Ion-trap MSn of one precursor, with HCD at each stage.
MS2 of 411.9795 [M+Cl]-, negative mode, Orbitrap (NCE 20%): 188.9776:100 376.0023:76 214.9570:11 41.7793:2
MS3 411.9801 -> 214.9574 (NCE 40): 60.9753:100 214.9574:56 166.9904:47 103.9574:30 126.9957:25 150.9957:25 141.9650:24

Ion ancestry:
C15H11Cl2F3NO3S- -(C7H7ClF3N)-> C8H4ClO3S-
Formula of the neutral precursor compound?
C15H11ClF3NO3S
Inferred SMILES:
O=C(CS(=O)(=O)c1ccc(Cl)cc1)Nc1ccc(C(F)(F)F)cc1
Chemical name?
2-(4-chlorobenzenesulfonyl)-N-[4-(trifluoromethyl)phenyl]acetamide
